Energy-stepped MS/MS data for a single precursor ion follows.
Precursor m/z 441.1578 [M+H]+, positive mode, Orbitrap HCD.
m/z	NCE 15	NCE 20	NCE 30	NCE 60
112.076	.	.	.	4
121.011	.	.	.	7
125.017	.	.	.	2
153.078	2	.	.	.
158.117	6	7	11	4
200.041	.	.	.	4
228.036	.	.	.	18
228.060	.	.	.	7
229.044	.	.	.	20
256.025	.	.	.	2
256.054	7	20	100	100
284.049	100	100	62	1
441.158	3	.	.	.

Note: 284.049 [C14H10N3O2S+] is the top peak at low CE, replaced by 256.054 [C13H10N3OS+] once the energy is high.
1. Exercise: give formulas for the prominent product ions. 284.049 C14H10N3O2S+, 256.054 C13H10N3OS+, 158.117 C8H16NO2+
2. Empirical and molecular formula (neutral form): C22H24N4O4S
3. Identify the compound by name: ETHYL 1-(2-{7-METHYL-4-OXO-2-PHENYL-4H,5H-[1,3]THIAZOLO[4,5-D]PYRIDAZIN-5-YL}ACETYL)PIPERIDINE-4-CARBOXYLATE
4. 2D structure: CCOC(=O)C1CCN(C(=O)Cn2nc(C)c3sc(-c4ccccc4)nc3c2=O)CC1
